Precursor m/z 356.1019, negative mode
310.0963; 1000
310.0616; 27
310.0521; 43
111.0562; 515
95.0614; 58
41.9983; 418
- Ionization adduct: [M+HCOO]-
- Proposed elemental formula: C14H18ClN3O3
- Precursor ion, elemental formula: C15H19ClN3O5-
- Assign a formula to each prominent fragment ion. 310.0963 C14H17ClN3O3-; 111.0562 C5H7N2O-; 95.0614 C5H7N2-; 41.9983 CNO-
- Structural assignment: CCOC(=O)N1CCN(C(=O)Nc2cccc(Cl)c2)CC1
- Instrument: Orbitrap ID-X, MSn scans merged into one pseudo-MS2
- Collision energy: merged NCE 20/30/40/60
